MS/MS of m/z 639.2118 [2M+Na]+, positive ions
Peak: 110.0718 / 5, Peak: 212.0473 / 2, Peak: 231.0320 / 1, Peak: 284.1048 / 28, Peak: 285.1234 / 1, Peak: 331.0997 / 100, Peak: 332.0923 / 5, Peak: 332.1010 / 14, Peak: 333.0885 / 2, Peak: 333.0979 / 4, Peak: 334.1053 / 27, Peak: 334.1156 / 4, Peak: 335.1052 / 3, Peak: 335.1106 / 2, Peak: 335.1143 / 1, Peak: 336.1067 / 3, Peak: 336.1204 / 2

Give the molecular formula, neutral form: C14H17FN4OS. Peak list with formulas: 110.0718 C5H8N3+. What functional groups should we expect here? amide; thioether; benzene ring; aryl fluoride. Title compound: 4-fluoro-N-[2-(4-methyl-4H-1,2,4-triazol-3-yl)ethyl]-3-[(methylsulfanyl)methyl]benzamide. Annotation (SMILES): CSCc1cc(C(=O)NCCc2nncn2C)ccc1F. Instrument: Bruker timsTOF Pro 2. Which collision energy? 60 eV. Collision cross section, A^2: 237.0.
